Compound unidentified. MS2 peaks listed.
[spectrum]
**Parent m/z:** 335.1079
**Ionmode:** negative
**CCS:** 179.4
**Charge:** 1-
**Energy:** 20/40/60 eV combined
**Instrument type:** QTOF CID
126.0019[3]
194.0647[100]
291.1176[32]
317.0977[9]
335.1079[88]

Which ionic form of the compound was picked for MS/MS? [M-H]-. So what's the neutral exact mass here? 336.1144. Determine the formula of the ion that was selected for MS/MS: C16H19N2O4S-. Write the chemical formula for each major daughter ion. 317.0977 C16H17N2O3S-, 291.1176 C15H19N2O2S-. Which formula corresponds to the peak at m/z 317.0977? C16H17N2O3S-. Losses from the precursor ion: H2O (water) to 317.0977; CO2 (carbon dioxide) to 291.1176. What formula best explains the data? C16H20N2O4S. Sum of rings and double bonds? 8. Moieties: carboxylic acid, amide, pyrrolidine, thiazole. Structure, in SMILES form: O=C(O)C1C2CCCC2CN1C(=O)c1csc(C2CCCO2)n1.
